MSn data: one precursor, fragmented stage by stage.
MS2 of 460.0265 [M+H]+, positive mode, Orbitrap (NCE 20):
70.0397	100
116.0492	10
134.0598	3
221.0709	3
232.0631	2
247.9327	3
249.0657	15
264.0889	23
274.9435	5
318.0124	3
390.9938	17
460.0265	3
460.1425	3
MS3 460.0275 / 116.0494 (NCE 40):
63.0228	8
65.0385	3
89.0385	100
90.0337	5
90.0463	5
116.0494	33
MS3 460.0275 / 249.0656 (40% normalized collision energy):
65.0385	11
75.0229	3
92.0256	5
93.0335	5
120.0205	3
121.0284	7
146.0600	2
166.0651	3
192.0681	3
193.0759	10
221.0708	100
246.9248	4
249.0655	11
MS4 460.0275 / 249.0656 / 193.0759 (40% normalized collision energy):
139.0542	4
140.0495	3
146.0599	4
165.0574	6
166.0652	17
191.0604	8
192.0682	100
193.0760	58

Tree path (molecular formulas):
C18H15IN5O2+, minus C10H9IN4O2 gives C8H6N+
FORMULA: C18H14IN5O2
SMILES: COc1cc(C=Nn2cnnc2)cc(I)c1OCc1ccccc1C#N
